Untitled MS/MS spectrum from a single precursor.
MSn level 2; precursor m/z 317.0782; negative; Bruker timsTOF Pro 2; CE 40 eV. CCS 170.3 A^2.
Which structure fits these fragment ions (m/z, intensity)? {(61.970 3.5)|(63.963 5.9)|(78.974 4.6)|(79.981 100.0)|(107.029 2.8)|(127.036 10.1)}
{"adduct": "[M-H]-", "formula": "C13H16F2N2O3S", "smiles": "NS(=O)(=O)C1CCCN(C(=O)c2ccc(C(F)F)cc2)C1"}
